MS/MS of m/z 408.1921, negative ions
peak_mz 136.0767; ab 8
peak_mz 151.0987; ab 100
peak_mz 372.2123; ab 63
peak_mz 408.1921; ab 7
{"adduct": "[M+Cl]-", "candidate_formulas": "C18H27N7O2 (+0.2 ppm), C13H30F3N7S (-2.3 ppm), C14H33ClFN5O3 (-7.8 ppm); 37 CHNOPSFCl formulas within 10 ppm", "formula": "C18H27N7O2", "neutral_losses": "ClH (hydrogen chloride) to 372.2123", "groups": "urea; pyrazole", "smiles": "Cc1cc(NC(=O)NC2CCOC2c2cnn(C(C)C)c2)c(N(C)C)nn1", "instrument": "Bruker timsTOF Pro 2", "collision_energy": "stepped 20/40/60 eV", "ccs": "203.4"}
